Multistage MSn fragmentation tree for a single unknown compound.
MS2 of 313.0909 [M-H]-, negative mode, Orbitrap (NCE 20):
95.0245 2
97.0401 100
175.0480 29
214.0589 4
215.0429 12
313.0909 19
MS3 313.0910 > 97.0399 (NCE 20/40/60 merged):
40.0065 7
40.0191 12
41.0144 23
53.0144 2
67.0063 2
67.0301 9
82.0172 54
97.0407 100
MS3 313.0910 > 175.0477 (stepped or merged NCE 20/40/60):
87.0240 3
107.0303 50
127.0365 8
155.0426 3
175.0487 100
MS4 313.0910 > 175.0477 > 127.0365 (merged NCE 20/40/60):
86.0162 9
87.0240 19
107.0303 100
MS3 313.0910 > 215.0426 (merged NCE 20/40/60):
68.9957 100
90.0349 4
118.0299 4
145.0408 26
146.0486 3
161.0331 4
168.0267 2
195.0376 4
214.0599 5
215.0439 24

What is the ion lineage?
C13H12F3N4O2- -(C9H7F3N2O)-> C4H5N2O-
C13H12F3N4O2- -(C6H6N2O2)-> C7H6F3N2- -(FHN2)-> C7H5F2-
Question: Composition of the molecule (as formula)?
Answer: C13H13F3N4O2
Question: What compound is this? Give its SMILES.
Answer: Cc1cc(NC(=O)Cn2nc(C(F)(F)F)cc2C2CC2)no1
